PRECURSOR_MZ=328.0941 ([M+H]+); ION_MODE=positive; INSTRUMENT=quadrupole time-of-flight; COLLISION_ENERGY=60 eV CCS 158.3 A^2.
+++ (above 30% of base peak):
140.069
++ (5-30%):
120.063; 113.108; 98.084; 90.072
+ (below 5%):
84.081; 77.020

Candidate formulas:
C19H12F3NO (-0.8 ppm), C11H16F3N3O3S (+1.2 ppm), C10H15F2N3O7 (-3.0 ppm), C8H18ClN7O3S (-3.7 ppm), C7H18ClF3N5O2P (+9.0 ppm); 67 CHNOPSFCl formulas within 10 ppm
Molecular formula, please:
C11H16F3N3O3S
Candidate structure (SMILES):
CC(N1CCN(S(=O)(=O)Cc2ccon2)CC1)C(F)(F)F
